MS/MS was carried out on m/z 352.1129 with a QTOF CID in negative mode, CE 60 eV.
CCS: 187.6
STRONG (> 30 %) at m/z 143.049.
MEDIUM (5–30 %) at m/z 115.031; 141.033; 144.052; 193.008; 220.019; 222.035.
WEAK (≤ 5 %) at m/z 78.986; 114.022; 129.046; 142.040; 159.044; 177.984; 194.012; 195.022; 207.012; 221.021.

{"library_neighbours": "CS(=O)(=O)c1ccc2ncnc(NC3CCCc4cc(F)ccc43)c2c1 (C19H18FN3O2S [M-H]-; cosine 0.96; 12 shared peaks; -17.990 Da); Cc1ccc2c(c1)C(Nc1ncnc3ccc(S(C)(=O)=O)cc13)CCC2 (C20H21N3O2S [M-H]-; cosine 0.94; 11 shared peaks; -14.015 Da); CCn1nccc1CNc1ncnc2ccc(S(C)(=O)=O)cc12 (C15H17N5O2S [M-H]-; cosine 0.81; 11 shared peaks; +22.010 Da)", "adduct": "[M-H]-", "neutral_mass": "353.1198", "formula": "C19H19N3O2S", "fragments": "220.019 C9H6N3O2S-, 193.008 C8H5N2O2S-", "smiles": "c12ccc(S(C)(=O)=O)cc1c(NC1CCCc3ccccc31)ncn2"}
